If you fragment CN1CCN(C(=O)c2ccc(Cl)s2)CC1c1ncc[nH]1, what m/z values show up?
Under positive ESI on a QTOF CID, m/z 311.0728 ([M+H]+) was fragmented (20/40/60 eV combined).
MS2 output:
- Strong (over 30%): 243.0360 [C10H12ClN2OS+], 144.9514 [C5H2ClOS+], 98.0844 [C5H10N2+], 311.0734 [C13H16ClN4OS+]
- Medium (5 to 30%): 97.0766 [C5H9N2+], 69.0454 [C3H5N2+], 116.9563 [C4H2ClS+]
- Weak (up to 5%): 72.9847
